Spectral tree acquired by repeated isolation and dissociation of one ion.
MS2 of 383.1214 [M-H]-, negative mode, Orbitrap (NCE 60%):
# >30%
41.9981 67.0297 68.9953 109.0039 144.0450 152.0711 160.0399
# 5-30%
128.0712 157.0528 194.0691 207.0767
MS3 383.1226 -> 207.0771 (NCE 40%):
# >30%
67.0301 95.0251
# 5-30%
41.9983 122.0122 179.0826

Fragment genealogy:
C18H18F3N2O4- -(C8H7F3O)-> C10H11N2O3-
Q: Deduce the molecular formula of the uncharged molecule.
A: C18H19F3N2O4
Q: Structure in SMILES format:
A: FC(F)(F)C(O)(CNC(=O)c1coc(C2CCOCC2)n1)c1ccccc1
